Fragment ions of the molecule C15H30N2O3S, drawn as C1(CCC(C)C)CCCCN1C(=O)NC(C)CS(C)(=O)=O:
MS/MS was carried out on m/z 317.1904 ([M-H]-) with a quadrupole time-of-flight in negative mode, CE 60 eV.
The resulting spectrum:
Ion m/z,Int.,Ion
63.965,10,
77.979,100,CH2O2S-
93.001,99,C2H5O2S-
